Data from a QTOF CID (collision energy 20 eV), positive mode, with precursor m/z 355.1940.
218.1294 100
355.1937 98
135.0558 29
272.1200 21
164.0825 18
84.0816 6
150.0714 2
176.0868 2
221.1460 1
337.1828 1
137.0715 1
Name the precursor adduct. [M+H]+. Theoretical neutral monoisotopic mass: 354.1856. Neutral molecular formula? C20H23FN4O. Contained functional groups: amide, aniline nitrogen, benzene ring, piperidine, pyrazole, aryl fluoride. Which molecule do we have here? 1-(1-{1H,4H,5H,6H-cyclopenta[c]pyrazole-3-carbonyl}piperidin-4-yl)-5-fluoro-2,3-dihydro-1H-indole. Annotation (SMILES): O=C(c1n[nH]c2c1CCC2)N1CCC(N2CCc3cc(F)ccc32)CC1.
